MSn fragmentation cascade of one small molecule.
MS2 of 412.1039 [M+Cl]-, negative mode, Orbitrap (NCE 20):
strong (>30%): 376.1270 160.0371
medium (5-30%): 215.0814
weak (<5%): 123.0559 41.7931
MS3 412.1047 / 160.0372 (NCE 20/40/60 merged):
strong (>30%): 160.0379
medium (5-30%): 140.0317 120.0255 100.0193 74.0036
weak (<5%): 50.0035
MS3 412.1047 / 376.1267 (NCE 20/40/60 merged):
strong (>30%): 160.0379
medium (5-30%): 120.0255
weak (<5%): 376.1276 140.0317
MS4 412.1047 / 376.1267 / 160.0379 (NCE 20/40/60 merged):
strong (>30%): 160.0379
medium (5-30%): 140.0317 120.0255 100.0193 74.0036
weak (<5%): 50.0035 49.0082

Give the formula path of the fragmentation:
C19H18ClF3N3O2-, minus C12H13ClN2O2 gives C7H5F3N-
C19H18ClF3N3O2-, minus ClH gives C19H17F3N3O2-, minus C12H12N2O2 gives C7H5F3N-
Question: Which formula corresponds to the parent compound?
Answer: C19H18F3N3O2
Question: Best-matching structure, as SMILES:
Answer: O=C(NCC1CC(=O)N(c2ccccc2)C1)Nc1ccccc1C(F)(F)F
